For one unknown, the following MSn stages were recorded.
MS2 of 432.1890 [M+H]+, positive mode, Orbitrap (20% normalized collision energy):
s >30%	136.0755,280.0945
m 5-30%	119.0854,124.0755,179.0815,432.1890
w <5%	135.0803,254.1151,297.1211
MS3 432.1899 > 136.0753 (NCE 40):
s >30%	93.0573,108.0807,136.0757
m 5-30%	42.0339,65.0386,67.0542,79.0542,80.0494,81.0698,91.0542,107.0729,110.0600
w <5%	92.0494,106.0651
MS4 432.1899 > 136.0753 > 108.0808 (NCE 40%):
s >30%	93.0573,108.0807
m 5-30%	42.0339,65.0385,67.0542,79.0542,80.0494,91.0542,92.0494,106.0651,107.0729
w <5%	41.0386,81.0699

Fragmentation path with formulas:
C23H25F3N3O2+ -(C15H15F3N2O)-> C8H10NO+ -(CO)-> C7H10N+
- Provide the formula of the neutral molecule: C23H24F3N3O2
- Elucidated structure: Cc1cc(C)c(CNC(=O)c2c(C)cn(Cc3ccc(C(F)(F)F)cc3)c2C)c(=O)[nH]1
- Name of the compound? DM-01
